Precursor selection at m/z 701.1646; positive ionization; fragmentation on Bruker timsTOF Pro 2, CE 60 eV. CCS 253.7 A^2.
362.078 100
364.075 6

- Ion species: [2M+Na]+
- Which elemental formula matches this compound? C16H18ClNO5
- RDBE: 8
